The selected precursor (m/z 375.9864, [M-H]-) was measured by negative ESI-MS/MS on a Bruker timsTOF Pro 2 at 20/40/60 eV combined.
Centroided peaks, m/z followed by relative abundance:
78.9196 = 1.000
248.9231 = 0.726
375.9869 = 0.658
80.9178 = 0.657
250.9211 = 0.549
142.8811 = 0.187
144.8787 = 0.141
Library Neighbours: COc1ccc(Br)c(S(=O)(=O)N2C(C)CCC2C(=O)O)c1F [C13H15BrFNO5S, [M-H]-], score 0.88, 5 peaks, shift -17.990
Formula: C13H16BrNO5S
Precursor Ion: C13H15BrNO5S-
Fragments: 248.9231 C7H6BrO3S-, 78.9196 Br-
Diagnostic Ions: 78.9196 = bromide
Smiles: COc1ccc(Br)c(S(=O)(=O)N2CCCCC2C(=O)O)c1
